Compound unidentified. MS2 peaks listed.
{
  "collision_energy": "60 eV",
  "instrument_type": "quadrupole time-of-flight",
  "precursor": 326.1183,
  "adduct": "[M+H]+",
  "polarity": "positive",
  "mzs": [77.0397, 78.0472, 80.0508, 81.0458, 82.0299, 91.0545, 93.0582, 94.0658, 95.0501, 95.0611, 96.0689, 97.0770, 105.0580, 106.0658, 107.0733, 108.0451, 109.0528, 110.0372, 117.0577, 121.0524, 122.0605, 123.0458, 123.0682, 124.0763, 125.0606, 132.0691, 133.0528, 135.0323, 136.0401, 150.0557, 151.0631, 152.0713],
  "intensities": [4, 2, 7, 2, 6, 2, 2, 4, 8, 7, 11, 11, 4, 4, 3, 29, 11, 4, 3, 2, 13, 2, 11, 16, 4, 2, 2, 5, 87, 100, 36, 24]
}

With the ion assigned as [M+H]+, the free molecule has mass 326.1183 - 1.0073 = 325.1110.
Within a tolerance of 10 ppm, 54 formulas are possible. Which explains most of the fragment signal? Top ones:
C9H14F3N7O3 0.0 ppm, 100%
C14H17ClFN5O +1.4 ppm, 100%
C12H13F2N7O2 +3.5 ppm, 100%
C14H19N3O4S +4.3 ppm, 100%
Fragments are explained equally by C14H19N3O4S and C9H14F3N7O3; identified formula C14H19N3O4S (+4.3 ppm, RDBE 7).
Can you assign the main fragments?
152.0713 C8H10NO2+, loss of C6H10N2O2S
151.0631 C8H9NO2+, loss of C6H11N2O2S
150.0557 C8H8NO2+, loss of C6H12N2O2S
124.0763 C7H10NO+, loss of C7H10N2O3S
122.0605 C7H8NO+, loss of C7H12N2O3S
97.0770 C5H9N2+, loss of C9H11NO4S
96.0689 C5H8N2+, loss of C9H12NO4S
Matched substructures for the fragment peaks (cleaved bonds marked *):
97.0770 *c1c(C)n[nH]c1C
96.0689 *c1c(C)n[nH]c1C
The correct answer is N-(2,4-dimethoxyphenyl)-N,3,5-trimethyl-1H-pyrazole-4-sulfonamide, C14H19N3O4S, SMILES COc1ccc(N(C)S(=O)(=O)c2c(C)n[nH]c2C)c(OC)c1.
